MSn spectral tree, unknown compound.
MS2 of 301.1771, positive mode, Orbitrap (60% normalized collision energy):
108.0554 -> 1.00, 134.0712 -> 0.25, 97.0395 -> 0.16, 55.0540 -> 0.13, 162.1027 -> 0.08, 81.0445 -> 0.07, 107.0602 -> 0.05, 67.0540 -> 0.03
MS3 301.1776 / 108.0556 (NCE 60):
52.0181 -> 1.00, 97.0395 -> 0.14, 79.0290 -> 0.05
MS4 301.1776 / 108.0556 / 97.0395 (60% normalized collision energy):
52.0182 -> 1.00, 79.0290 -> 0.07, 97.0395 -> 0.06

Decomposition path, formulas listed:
C15H21N6O+, minus C10H15N3O gives C5H6N3+
What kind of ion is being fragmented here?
[M+H]+
Q: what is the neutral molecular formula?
C15H20N6O
Structure, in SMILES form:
CCOc1cc(NC2CCN(c3cnccn3)CC2)ncn1
